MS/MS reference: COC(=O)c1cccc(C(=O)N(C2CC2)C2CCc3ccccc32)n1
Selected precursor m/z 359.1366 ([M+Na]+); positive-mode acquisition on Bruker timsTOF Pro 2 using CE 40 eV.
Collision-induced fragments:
large (above 30% of base peak): 159.030, 117.070, 243.075, 187.061
medium (5-30%): 214.048, 215.056, 227.044, 91.053
Ion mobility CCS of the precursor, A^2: 184.4
